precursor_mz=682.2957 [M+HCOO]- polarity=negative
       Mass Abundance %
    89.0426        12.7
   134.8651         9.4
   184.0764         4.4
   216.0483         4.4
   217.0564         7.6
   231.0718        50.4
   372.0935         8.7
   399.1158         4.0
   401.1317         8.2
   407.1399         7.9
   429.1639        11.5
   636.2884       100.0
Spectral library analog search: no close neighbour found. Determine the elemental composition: C38H43N3O4S. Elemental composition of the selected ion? C39H44N3O6S-. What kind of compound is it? Pyridines and derivatives / Phenylpyridines. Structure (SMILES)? CCOc1ccc(-c2ccc(Cn3c(CC(C)(C)C(=O)O)c(SC(C)(C)C)c4cc(OCc5ccc(C)cn5)ccc43)cc2)cn1. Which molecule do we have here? Fiboflapon. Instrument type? Orbitrap ID-X, MSn scans merged into one pseudo-MS2. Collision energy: merged NCE 15/20/40/60.
